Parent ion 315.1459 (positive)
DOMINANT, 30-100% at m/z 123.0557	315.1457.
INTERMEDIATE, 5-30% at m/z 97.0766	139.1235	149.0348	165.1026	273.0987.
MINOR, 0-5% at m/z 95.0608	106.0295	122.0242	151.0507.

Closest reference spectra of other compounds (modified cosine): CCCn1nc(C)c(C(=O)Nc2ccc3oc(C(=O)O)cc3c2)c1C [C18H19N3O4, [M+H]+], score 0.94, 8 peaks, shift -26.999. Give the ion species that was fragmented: [M+H]+. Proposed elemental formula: C16H18N4O3. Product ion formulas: 273.0987 C13H13N4O3+, 165.1026 C9H13N2O+, 149.0348 C7H5N2O2+, 139.1235 C8H15N2+, 123.0557 C6H7N2O+, 97.0766 C5H9N2+. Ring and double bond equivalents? 10. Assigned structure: CCCn1nc(C)c(C(=O)Nc2ccc3oc(=O)[nH]c3c2)c1C. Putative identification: 3,5-dimethyl-N-(2-oxo-2,3-dihydro-1,3-benzoxazol-5-yl)-1-propyl-1H-pyrazole-4-carboxamide. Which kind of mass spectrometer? Bruker timsTOF Pro 2. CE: stepped 20/40/60 eV. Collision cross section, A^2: 184.4.
